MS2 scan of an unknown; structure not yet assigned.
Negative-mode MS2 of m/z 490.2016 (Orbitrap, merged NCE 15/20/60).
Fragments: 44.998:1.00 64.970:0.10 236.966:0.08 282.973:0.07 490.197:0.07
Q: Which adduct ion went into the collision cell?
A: [M+HCOO]-
Q: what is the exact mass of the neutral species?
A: 445.2035
Q: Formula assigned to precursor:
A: C24H32N3O6S-
Q: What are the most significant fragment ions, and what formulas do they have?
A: 64.970 HO2S-
Q: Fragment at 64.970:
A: HO2S-
Q: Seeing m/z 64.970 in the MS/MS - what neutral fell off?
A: C24H31N3O4
Q: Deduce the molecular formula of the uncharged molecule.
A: C23H31N3O4S
Q: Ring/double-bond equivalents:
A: 10
Q: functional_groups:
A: amide, methoxy, aniline nitrogen, sulfonamide, benzene ring, piperazine
Q: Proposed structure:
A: COc1ccc(CCC(=O)NCCCS(=O)(=O)N2CCN(c3ccccc3)CC2)cc1
